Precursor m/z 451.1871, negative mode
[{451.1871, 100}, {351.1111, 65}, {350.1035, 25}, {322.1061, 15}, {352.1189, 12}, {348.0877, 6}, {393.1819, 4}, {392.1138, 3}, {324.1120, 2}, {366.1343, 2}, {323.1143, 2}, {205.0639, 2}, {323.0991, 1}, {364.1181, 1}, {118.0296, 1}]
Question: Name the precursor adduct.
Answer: [M-H]-
Question: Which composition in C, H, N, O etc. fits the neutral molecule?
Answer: C26H24N6O2
Question: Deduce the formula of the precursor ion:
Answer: C26H23N6O2-
Question: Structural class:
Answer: Benzodiazines
Question: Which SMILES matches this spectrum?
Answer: CC(C)NC(=O)COc1cccc(-c2nc(Nc3ccc4[nH]ncc4c3)c3ccccc3n2)c1
Question: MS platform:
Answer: Orbitrap ID-X
Question: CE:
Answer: merged NCE 20/45/60
